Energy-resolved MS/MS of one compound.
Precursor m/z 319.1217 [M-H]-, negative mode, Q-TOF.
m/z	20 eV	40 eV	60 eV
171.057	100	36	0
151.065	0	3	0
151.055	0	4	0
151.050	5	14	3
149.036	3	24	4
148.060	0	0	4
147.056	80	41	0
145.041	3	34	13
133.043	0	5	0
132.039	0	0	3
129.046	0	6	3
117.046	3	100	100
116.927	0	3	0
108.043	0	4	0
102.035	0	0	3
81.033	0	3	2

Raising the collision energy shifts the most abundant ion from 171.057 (C7H8FN2O2-) to 117.046 (C7H5N2-).
{"fragments": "171.057 C7H8FN2O2-, 151.050 C7H7N2O2-, 149.036 C7H5N2O2-, 147.056 C8H7N2O-, 145.041 C8H5N2O-, 117.046 C7H5N2-", "formula": "C15H17FN4O3", "smiles": "N1(CC(=O)N2CC(=O)Nc3ccccc32)CC(F)CC1C(N)=O", "name": "(2S,4R)-4-fluoro-1-[2-oxo-2-(3-oxo-1,2,3,4-tetrahydroquinoxalin-1-yl)ethyl]pyrrolidine-2-carboxamide"}
